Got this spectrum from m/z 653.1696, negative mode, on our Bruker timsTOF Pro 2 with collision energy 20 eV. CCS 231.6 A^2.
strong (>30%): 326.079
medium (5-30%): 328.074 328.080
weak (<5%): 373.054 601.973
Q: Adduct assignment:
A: [2M-H]-
Q: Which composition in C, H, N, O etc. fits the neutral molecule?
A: C15H18ClNO5
Q: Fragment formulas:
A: 326.079 C15H17ClNO5-
